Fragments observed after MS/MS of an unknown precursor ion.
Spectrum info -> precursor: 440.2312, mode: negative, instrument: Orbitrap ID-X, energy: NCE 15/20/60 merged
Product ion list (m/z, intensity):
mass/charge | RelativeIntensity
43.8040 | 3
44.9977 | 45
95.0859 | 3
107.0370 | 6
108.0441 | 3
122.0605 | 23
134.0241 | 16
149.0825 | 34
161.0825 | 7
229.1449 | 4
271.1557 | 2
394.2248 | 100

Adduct [M+HCOO]- -> M = 440.2312 - 44.9982 = 395.2330 Da
19 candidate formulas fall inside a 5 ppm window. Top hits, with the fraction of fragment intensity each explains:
C19H30FN5O3 -0.7 ppm, 99%
C13H31FN9O2P +1.9 ppm, 99%
C22H29N5O2 +2.2 ppm, 99%
Parsimony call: C22H29N5O2 (+2.2 ppm, RDBE 11) beats C19H30FN5O3, which covers the fragments equally but needs more heteroatom kinds.
Product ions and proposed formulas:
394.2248 C22H28N5O2-, loss of formic acid from the adduct (CH2O2)
134.0241 C7H4NO2-, loss of C16H26N4O2
122.0605 C7H8NO-, loss of C16H22N4O3
Identified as COc1cccc(NC(=O)CCC2CCN(c3cc(NC4CC4)ncn3)CC2)c1 (molecular formula C22H29N5O2).
